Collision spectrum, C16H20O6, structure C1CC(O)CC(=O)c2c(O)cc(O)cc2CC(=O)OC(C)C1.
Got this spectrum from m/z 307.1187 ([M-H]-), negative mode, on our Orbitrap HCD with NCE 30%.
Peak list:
>30%: 289.1065 / 265.1066 / 263.1273 / 191.0342. 5-30%: 307.1170 / 149.0241 / 123.0448. <5%: 147.0448.
